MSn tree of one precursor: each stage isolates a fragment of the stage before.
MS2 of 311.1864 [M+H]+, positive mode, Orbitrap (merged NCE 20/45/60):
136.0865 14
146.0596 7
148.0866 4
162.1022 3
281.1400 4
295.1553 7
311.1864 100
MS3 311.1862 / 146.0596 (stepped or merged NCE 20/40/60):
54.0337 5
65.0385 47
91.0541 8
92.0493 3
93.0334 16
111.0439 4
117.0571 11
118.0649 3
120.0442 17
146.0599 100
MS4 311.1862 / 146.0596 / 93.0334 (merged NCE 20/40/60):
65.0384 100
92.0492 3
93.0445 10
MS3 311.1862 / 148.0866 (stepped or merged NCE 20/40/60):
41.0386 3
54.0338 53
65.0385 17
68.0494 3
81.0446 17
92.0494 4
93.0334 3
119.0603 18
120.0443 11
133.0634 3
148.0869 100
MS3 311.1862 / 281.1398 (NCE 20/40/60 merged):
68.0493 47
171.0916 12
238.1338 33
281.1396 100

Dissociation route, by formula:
C18H23N4O+, minus C9H15N3 gives C9H8NO+, minus C3H3N gives C6H5O+
C18H23N4O+, minus C10H13NO gives C8H10N3+
C18H23N4O+, minus C2H6 gives C16H17N4O+
Formula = C18H22N4O
Smiles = COc1ccccc1N1CCN(c2ccnc(C3CC3)n2)CC1
